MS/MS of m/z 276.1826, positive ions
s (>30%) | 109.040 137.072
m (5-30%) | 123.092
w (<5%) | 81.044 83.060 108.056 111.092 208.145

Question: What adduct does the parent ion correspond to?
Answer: [M+H]+
Question: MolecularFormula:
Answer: C14H21N5O
Question: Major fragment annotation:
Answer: 137.072 C7H9N2O+, 123.092 C7H11N2+, 111.092 C6H11N2+, 109.040 C5H5N2O+
Question: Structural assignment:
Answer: CCn1nc(C)cc1C(=O)NCC(C)Cn1cccn1
Question: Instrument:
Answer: Bruker timsTOF Pro 2
Question: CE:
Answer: 40 eV
Question: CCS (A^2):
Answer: 166.7
